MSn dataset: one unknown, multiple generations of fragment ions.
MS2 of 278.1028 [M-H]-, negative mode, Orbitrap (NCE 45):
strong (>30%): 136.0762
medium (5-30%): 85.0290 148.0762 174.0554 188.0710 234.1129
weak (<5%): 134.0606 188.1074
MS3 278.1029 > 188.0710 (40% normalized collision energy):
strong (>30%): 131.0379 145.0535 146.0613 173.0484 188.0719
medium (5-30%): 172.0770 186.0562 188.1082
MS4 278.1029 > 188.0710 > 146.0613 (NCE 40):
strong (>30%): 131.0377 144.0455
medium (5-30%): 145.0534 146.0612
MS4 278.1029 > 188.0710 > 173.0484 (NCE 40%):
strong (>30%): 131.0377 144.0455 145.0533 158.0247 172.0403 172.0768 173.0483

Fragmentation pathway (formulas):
C14H16NO5- -(C3H6O3)-> C11H10NO2- -(C2H2O)-> C9H8NO-
C14H16NO5- -(C3H6O3)-> C11H10NO2- -(CH3)-> C10H7NO2-
Question: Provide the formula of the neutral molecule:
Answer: C14H17NO5
Question: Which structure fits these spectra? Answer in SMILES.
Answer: Cc1ccc(NC(=O)C2CCC(C(=O)O)O2)c(C)c1O
